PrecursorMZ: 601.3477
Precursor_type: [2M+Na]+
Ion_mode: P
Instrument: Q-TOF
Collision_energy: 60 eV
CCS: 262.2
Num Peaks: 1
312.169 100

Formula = C16H23N3O2
Fragments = 312.169 C16H23N3NaO2+
